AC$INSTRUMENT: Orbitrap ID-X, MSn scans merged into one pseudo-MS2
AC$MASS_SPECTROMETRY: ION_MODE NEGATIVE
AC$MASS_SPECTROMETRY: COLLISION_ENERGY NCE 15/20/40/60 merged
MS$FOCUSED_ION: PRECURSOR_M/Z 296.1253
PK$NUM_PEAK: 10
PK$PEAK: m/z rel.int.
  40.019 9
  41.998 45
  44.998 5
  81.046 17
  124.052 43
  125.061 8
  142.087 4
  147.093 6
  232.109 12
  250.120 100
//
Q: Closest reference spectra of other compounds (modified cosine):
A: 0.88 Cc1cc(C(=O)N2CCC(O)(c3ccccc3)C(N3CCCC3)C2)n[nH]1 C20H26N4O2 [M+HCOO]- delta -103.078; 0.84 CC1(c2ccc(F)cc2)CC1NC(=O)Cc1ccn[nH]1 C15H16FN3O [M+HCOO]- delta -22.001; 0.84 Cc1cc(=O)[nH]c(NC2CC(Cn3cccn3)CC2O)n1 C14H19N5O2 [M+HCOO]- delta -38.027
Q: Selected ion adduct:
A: [M+HCOO]-
Q: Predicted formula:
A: C12H17N3O3
Q: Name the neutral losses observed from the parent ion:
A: CH2O2 (formic acid from the adduct) to 250.120
Q: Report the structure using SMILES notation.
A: Cc1cc(C(=O)NC2CCC(C(=O)O)CC2)n[nH]1
